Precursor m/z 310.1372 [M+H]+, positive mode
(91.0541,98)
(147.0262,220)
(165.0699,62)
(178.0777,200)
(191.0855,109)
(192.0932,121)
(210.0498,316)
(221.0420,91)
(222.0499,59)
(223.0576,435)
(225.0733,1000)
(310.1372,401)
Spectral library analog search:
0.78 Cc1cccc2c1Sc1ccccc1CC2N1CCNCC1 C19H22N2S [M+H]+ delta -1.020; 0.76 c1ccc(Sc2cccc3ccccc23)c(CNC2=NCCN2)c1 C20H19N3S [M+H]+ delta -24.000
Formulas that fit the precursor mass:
C18H19N3S (-0.1 ppm), C7H19ClF3N7O (+2.4 ppm), C9H19N5O7 (+4.8 ppm); 16 CHNOPSFCl formulas within 5 ppm
Give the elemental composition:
C18H19N3S
Inferred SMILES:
S1Cc2ccccc2C(CNC2=NCCN2)c2ccccc21
Assigned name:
N-(6,11-dihydrodibenzo[b,e]thiepin-11-ylmethyl)-N-(4,5-dihydro-1H-imidazol-2-yl)amine
Instrument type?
Orbitrap ID-X, MSn scans merged into one pseudo-MS2
Energy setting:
NCE 20/30/40/60 merged
